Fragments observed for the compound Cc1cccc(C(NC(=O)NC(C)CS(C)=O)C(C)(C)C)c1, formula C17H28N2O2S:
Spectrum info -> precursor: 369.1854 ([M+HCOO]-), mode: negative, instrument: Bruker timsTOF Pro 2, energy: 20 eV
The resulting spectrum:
STRONG (above 30% of base peak): [219.1511, 323.1797]
MEDIUM (5-30%): [369.1869, 259.1824]
